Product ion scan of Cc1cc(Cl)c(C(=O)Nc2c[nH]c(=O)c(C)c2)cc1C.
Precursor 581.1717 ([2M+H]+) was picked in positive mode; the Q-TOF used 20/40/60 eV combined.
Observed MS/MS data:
Small peaks [<5%]:
167.0264 [C9H8ClO+]
Mid-size peaks [5-30%]:
273.0792 [C15H14ClN2O+]
Big peaks [>30%]:
291.0898 [C15H16ClN2O2+]
CCS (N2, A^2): 264.6
